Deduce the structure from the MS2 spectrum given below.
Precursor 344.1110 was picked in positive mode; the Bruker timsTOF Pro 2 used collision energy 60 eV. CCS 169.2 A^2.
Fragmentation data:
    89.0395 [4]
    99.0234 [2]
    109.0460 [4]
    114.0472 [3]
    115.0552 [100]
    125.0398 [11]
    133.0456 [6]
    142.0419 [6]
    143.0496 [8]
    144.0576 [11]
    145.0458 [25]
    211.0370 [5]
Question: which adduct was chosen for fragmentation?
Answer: [M+H]+
Question: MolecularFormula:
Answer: C16H16F3NO4
Question: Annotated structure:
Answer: O=C(NC1(C(=O)O)CCC1)C1CC1c1ccccc1OC(F)(F)F
